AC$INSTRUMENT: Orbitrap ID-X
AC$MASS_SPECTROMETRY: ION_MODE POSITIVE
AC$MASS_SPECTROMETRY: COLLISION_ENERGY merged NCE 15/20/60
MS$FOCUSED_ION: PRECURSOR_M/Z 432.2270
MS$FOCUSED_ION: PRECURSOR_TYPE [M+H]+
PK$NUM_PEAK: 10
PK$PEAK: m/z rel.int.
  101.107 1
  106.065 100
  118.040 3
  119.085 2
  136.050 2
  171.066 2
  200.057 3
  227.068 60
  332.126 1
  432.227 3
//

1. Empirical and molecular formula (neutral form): C22H25N9O
2. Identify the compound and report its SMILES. CN1CCN(Cc2ccc(NC(=O)c3[nH]ncc3Nc3ncnc4[nH]ccc34)cc2)CC1
